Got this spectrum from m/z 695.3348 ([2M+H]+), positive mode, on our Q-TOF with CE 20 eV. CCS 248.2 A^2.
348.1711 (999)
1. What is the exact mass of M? 347.1634
2. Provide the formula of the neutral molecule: C21H21N3O2
